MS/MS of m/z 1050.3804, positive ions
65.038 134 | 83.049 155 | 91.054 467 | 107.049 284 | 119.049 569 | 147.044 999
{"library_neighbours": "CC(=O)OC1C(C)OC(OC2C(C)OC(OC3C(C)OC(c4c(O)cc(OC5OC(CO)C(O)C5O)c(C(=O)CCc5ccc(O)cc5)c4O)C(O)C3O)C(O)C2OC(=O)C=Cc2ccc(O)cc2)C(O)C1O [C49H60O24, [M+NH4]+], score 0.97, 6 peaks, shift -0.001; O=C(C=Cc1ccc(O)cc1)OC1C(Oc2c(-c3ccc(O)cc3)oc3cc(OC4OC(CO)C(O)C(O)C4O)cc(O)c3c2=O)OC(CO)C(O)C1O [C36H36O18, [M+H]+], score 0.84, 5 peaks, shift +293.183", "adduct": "[M+NH4]+", "formula": "C49H60O24", "diagnostic_ions": "147.044 = coumaroyl acylium; 107.049 = hydroxybenzyl; 91.054 = benzyl/tropylium", "rdbe": "20", "smiles": "CC(=O)OC1C(OC2C(C)OC(Oc3cc(O)c(C4OCC(O)C(O)C4OC4OC(C)C(O)C(O)C4O)c(O)c3C(=O)CCc3ccc(O)cc3)C(OC(=O)C=Cc3ccc(O)cc3)C2O)OC(C)C(O)C1O", "instrument": "Orbitrap ID-X", "collision_energy": "NCE 60"}
